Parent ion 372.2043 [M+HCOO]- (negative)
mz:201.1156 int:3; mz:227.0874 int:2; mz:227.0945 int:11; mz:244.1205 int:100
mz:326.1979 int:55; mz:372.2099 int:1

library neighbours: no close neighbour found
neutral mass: 327.2059
formula: C18H25N5O
fragments: 326.1979 C18H24N5O-, 244.1205 C12H14N5O-, 227.0945 C12H11N4O-
rdbe: 9
smiles: CCC(CC=C)NC(=O)NCc1ccc(-n2nc(C)cc2C)nc1
instrument: Bruker timsTOF Pro 2
collision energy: 20 eV
ccs: 201.3
